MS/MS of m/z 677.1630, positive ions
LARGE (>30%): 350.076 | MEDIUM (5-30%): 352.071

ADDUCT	[2M+Na]+
NEUTRAL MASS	327.0864
FORMULA	C11H16F3N3O3S
INSTRUMENT	Bruker timsTOF Pro 2
COLLISION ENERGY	stepped 20/40/60 eV
CCS	238.1
